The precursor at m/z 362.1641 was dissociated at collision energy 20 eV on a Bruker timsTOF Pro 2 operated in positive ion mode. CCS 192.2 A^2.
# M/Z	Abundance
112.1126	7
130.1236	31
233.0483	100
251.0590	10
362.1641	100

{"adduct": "[M+H]+", "formula": "C19H24ClN3O2", "fragments": "233.0483 C12H10ClN2O+; 130.1236 C7H16NO+; 112.1126 C7H14N+", "rdbe": "9", "smiles": "CCc1[nH]c(-c2ccc(Cl)cc2)nc1C(=O)N1CCC(CO)CC1C"}
